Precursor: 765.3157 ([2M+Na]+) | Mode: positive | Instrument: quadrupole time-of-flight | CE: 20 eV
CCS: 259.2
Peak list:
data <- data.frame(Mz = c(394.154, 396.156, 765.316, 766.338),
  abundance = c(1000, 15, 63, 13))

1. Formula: C20H22FN3O3
2. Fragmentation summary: 394.154 C20H22FN3NaO3+
